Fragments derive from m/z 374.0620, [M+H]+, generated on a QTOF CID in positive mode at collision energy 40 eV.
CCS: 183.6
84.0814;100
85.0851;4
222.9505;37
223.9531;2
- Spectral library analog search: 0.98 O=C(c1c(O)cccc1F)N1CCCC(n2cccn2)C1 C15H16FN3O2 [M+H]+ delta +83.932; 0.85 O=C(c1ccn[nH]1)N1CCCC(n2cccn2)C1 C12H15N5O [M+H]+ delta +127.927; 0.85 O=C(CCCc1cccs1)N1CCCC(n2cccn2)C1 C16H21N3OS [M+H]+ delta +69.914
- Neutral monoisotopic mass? 373.0538
- Molecular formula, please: C16H16BrN5O
- MS2 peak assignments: 222.9505 C8H4BrN2O+, 84.0814 C5H10N+
- Which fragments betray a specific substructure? 84.0814 = tetrahydropyridinium (piperidine type)
- What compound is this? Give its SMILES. O=C(c1c[nH]c2ncc(Br)cc12)N1CCCC(n2ccnc2)C1
